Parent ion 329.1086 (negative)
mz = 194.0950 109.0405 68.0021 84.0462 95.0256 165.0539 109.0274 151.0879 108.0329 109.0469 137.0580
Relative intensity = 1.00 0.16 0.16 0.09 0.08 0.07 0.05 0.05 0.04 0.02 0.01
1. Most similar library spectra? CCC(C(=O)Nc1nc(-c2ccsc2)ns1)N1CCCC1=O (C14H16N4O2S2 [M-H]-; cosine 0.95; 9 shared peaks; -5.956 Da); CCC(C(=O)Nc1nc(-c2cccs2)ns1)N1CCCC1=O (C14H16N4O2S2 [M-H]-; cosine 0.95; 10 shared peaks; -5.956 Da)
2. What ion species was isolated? [M-H]-
3. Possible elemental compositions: C16H18N4O2S (+2.5 ppm), C8H23ClN8S2 (-5.1 ppm), C12H24ClFN2O3S (-6.5 ppm); 69 CHNOPSFCl formulas within 10 ppm
4. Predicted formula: C16H18N4O2S
5. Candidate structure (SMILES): CCC(C(=O)Nc1nc(-c2ccccc2)ns1)N1CCCC1=O
6. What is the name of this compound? 2-(2-oxopyrrolidin-1-yl)-N-(3-phenyl-1,2,4-thiadiazol-5-yl)butanamide
7. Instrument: Bruker timsTOF Pro 2
8. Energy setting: 60 eV
9. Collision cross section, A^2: 183.4
